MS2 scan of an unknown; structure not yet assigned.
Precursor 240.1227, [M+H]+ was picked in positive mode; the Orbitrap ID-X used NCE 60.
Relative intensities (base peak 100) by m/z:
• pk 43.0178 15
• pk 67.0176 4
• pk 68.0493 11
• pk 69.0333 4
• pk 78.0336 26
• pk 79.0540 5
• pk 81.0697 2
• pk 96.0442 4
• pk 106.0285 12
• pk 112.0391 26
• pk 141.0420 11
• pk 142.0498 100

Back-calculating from [M+H]+, 240.1227 - 1.0073 yields a neutral mass of 239.1154 Da.
5 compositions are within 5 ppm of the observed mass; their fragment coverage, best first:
C12H17NO4 -1.4 ppm, 100%
C10H19F2NOS -0.5 ppm, 65%
C6H18N5O3P +2.9 ppm, 20%
Checked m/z 112.0391 again - fits C5H6NO2+ under C12H17NO4, nothing fits under C10H19F2NOS.
Of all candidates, C12H17NO4 explains the product ions best (-1.4 ppm, RDBE 5).
Breaking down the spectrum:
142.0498 C6H8NO3+, loss of C6H10O
112.0391 C5H6NO2+, loss of C7H12O2
106.0285 C6H4NO+, loss of C6H14O3
78.0336 C5H4N+, loss of C7H14O4
43.0178 C2H3O+, loss of C10H15NO3
Fragments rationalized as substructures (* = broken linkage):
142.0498 *Oc1cc(C)[nH]c(=O)c1O*
106.0285 *c1cc(C)[nH]c(=O)c1*
Matched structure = Dihydroisoflavipucine, C12H17NO4, Cc1cc2c(c(=O)[nH]1)OC(C(O)CC(C)C)O2
What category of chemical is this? Organoheterocyclic compounds > Pyridines and derivatives > Hydropyridines
